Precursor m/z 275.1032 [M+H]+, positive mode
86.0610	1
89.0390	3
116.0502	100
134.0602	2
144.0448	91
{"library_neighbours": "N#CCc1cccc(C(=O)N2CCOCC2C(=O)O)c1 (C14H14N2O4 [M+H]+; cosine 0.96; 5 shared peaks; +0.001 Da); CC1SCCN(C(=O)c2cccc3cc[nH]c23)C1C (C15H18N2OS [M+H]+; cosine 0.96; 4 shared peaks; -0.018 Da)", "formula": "C14H14N2O4", "precursor_ion": "C14H15N2O4+", "fragments": "144.0448 C9H6NO+; 116.0502 C8H6N+", "smiles": "O=C(O)C1CN(C(=O)c2cccc3cc[nH]c23)CCO1", "instrument": "Bruker timsTOF Pro 2", "collision_energy": "40 eV"}
